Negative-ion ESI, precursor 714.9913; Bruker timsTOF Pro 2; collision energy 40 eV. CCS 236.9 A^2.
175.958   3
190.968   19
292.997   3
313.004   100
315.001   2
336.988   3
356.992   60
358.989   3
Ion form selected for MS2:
[2M-H]-
Calculate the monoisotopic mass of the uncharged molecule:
358.0002
Formula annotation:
C11H10ClF3N2O4S
What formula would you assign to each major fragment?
175.958 C5H3ClNO2S-
Inferred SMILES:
O=C(O)C1CN(S(=O)(=O)c2cncc(Cl)c2)CC1C(F)(F)F
